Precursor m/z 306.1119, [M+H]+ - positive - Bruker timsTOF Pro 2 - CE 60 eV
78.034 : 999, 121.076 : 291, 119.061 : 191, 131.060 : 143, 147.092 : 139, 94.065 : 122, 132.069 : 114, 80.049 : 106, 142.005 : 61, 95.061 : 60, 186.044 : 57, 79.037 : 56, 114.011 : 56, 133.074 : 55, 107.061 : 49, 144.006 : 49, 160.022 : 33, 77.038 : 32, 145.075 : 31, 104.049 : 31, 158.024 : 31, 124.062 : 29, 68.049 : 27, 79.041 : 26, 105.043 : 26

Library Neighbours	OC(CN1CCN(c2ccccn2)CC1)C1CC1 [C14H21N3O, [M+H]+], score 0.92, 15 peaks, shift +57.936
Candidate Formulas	C11H19N3O5S (+0.3 ppm), C14H16ClN5O (+0.9 ppm), C10H22F2NO3PS (+6.6 ppm), C11H19F4NO2S (-8.7 ppm); 50 CHNOPSFCl formulas within 10 ppm
Formula	C14H16ClN5O
Rdbe	9
Smiles	Cn1ncc(N2CCN(c3ccccn3)CC2)c(Cl)c1=O
